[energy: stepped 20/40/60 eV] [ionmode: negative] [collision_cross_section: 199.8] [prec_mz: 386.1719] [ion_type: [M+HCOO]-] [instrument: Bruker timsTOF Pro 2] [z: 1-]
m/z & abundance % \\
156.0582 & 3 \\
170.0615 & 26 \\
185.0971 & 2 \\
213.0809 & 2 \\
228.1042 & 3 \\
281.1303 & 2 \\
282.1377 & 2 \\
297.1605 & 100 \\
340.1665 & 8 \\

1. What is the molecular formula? C19H23N3O3
2. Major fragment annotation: 340.1665 C19H22N3O3-, 297.1605 C18H21N2O2-, 170.0615 C11H8NO-
3. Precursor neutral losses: CH2O2 (formic acid from the adduct) to 340.1665
4. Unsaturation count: 10
5. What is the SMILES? COc1ccc2cc(CNC(=O)C3CCCN(C(N)=O)C3)ccc2c1
6. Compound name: N3-[(6-methoxynaphthalen-2-yl)methyl]piperidine-1,3-dicarboxamide
